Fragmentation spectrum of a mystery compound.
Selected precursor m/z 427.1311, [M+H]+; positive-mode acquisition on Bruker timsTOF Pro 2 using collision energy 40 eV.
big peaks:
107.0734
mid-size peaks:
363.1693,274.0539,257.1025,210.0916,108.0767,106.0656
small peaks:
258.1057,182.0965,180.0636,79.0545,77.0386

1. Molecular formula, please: C20H21F3N2O3S
2. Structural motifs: amide, aniline nitrogen, sulfonamide, benzene ring, piperidine, trifluoromethyl
3. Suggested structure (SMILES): Cc1cccc(NS(=O)(=O)c2cccc(C(=O)N3CCCC(C(F)(F)F)C3)c2)c1
4. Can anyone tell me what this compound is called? N-(3-methylphenyl)-3-[3-(trifluoromethyl)piperidine-1-carbonyl]benzene-1-sulfonamide
